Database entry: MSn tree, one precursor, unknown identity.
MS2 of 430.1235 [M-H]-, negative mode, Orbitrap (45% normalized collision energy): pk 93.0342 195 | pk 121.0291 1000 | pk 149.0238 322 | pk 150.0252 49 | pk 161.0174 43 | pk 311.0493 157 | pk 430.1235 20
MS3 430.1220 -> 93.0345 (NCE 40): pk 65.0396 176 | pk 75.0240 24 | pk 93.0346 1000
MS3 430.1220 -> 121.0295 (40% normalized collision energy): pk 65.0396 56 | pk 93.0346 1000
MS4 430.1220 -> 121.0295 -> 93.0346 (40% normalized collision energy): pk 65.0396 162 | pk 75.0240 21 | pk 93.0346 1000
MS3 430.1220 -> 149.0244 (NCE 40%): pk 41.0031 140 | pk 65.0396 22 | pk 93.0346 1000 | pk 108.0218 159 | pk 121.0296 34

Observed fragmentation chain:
C24H20N3O3S- -(C18H15N3O2S)-> C6H5O-
C24H20N3O3S- -(C17H15N3OS)-> C7H5O2- -(CO)-> C6H5O-
C24H20N3O3S- -(C16H15N3S)-> C8H5O3-
Formula: C24H21N3O3S
Smiles: N#Cc1c(NC(=O)C2COc3ccccc3O2)sc2c1CCN(Cc1ccccc1)C2
